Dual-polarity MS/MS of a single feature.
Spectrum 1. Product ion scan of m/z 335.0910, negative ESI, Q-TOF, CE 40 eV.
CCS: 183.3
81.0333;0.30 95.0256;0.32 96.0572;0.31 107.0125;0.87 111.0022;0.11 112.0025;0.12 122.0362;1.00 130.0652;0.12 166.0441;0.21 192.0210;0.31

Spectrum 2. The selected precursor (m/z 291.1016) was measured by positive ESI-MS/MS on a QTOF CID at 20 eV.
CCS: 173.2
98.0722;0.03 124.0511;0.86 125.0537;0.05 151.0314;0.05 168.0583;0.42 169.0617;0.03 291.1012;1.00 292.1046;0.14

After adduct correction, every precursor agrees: 290.0928 from 335.0910 as [M+HCOO]-, 290.0943 from 291.1016 as [M+H]+.
Give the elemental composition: C14H15ClN4O
Write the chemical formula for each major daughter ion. from the [M+H]+ precursor, 168.0583 C9H11ClN+, 151.0314 C9H8Cl+, 124.0511 C5H6N3O+
Suggested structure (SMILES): Cn1cc(NC(=O)NC2(c3cccc(Cl)c3)CC2)cn1
